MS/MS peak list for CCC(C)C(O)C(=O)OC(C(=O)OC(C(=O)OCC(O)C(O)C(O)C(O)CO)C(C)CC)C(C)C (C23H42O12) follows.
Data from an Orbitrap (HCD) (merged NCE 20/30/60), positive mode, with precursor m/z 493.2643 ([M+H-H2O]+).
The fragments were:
45.033|0.31 [C2H5O+]  55.054|0.12 [C4H7+]  69.033|0.34 [C4H5O+]  69.070|0.43 [C5H9+]  73.065|0.26 [C4H9O+]  83.049|0.18 [C5H7O+]  87.080|1.00 [C5H11O+]  111.044|0.13 [C6H7O2+]  129.054|0.38 [C6H9O3+]  147.065|0.19 [C6H11O4+]  159.138|0.92 [C9H19O2+]  165.076|0.43 [C6H13O5+]  173.154|0.30 [C10H21O2+]  215.128|0.58 [C11H19O4+]  229.144|0.13 [C12H21O4+]  247.117|0.15 [C11H19O6+]  261.133|0.32 [C12H21O6+]
